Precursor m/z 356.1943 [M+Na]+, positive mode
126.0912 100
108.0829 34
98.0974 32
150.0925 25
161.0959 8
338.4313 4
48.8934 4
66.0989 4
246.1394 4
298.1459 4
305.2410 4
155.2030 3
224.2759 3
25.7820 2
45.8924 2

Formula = C18H27N3O3
Precursor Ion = C18H27N3NaO3+
Fragments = 150.0925 C9H12NO+, 126.0912 C7H12NO+, 98.0974 C6H12N+
Groups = amide, alcohol, tertiary amine, piperidine
Smiles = O=C(NC1CC1)C(O)C1CCN(Cc2noc3c2CCCC3)CC1
Instrument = Bruker timsTOF Pro 2
Collision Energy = 60 eV
Ccs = 187.4
